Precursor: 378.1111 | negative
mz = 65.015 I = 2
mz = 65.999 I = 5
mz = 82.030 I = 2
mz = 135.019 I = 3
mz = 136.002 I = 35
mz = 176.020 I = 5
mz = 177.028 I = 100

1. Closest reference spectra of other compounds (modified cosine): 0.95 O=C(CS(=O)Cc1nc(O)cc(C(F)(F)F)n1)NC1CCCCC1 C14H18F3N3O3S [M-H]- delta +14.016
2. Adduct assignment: [M-H]-
3. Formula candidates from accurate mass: C15H20F3N3O3S (+1.7 ppm), C16H13F4N7 (+4.0 ppm), C16H19FN5O3P (-6.8 ppm), C10H18F5N7OS (-7.9 ppm), C14H28ClF2NO2S2 (-9.0 ppm); 126 CHNOPSFCl formulas within 10 ppm
4. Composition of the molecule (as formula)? C15H20F3N3O3S
5. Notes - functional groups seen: amide, pyrimidine, trifluoromethyl
6. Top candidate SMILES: CN(C(=O)CS(=O)Cc1nc(O)cc(C(F)(F)F)n1)C1CCCCC1
7. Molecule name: N-cyclohexyl-2-{[4-hydroxy-6-(trifluoromethyl)pyrimidin-2-yl]methanesulfinyl}-N-methylacetamide
8. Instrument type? Bruker timsTOF Pro 2
9. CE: 60 eV
10. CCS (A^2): 179.4
